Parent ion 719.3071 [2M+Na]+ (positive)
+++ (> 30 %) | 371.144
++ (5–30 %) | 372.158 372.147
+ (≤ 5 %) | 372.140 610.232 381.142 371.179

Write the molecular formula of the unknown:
C20H20N4O2
Instrument:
Bruker timsTOF Pro 2
Collision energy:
20 eV
